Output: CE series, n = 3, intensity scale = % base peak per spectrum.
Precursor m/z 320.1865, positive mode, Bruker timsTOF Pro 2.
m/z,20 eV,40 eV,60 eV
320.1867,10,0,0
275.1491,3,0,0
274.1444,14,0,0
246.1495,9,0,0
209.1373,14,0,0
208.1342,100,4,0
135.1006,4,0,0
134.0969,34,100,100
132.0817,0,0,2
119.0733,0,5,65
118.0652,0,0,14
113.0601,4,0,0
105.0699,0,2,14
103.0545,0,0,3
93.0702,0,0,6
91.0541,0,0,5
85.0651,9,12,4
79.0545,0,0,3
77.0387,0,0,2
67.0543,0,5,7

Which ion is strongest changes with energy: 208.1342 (C12H18NO2+) at the low end, 134.0969 (C9H12N+) at the high end.
1. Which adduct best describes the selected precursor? [M+H]+
2. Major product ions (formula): 274.1444 C16H20NO3+; 208.1342 C12H18NO2+; 134.0969 C9H12N+; 105.0699 C8H9+; 85.0651 C5H9O+
3. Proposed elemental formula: C18H25NO4
4. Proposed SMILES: CCOC(=O)C(Cc1ccccc1)N(C)C(=O)C1CCOCC1
